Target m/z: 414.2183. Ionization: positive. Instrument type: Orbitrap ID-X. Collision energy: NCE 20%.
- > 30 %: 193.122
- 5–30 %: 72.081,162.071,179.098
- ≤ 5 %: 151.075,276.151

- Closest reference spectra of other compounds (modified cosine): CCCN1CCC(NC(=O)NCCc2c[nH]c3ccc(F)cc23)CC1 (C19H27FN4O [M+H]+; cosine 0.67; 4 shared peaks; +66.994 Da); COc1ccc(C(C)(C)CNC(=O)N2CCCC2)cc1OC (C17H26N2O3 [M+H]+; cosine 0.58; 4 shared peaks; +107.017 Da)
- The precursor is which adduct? [M+H]+
- Elemental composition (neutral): C23H28FN3O3
- Ion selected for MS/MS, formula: C23H29FN3O3+
- Assign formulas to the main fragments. 193.122 C12H17O2+; 179.098 C10H12FN2+; 162.071 C10H9FN+; 72.081 C4H10N+
- Suggested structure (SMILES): N(C(=O)NCCc1c[nH]c2ccc(F)cc12)C(c1ccc(OC)c(OC)c1)C(C)C
- Which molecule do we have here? 1-[1-(3,4-dimethoxyphenyl)-2-methylpropyl]-3-[2-(5-fluoro-1H-indol-3-yl)ethyl]urea
